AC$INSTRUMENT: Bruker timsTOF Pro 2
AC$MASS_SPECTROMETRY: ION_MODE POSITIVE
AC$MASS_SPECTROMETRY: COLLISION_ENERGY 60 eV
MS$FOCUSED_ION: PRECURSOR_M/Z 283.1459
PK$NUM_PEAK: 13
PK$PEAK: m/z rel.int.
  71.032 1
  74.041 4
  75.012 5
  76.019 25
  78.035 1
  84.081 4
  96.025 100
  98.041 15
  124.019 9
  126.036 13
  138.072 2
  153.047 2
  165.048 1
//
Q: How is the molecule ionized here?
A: [M+H]+
Q: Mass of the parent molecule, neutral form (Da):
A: 282.1380
Q: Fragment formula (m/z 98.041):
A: C5H5FN+
Q: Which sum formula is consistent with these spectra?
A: C14H19FN2O3
Q: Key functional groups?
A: amide; methoxy; pyridine; morpholine; aryl fluoride
Q: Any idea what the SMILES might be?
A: COCC1CN(C(=O)c2cncc(F)c2)CC(C)(C)O1
